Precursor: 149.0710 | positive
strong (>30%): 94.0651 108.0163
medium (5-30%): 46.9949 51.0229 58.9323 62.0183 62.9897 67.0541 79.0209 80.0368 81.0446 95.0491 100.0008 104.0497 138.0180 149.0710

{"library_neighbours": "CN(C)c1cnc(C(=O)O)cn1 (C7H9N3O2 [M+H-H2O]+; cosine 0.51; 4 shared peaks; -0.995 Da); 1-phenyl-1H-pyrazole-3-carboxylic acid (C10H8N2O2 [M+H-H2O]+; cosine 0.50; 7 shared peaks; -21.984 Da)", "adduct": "[M+H-H2O]+", "candidate_formulas": "C8H10N2O2 (+0.4 ppm)", "formula": "C8H10N2O2", "fragments": "104.0497 C7H6N+, 81.0446 C4H5N2+, 80.0368 C4H4N2+", "smiles": "O=C(O)c1ncn2c1CCCC2", "name": "5H,6H,7H,8H-imidazo[1,5-a]pyridine-1-carboxylic acid", "instrument": "Orbitrap ID-X, MSn scans merged into one pseudo-MS2", "collision_energy": "NCE 20/40/45/60 merged"}
